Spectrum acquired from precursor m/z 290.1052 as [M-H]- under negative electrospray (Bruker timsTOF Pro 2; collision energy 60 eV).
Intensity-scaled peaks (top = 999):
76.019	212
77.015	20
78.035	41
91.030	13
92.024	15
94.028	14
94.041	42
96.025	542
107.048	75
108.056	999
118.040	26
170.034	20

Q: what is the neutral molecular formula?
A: C13H14FN5O2
Q: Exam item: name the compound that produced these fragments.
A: 3-fluoro-N-{[(2R,5S)-5-(1H-1,2,4-triazol-5-yl)oxolan-2-yl]methyl}pyridine-4-carboxamide
Q: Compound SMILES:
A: O=C(NCC1CCC(c2ncn[nH]2)O1)c1ccncc1F
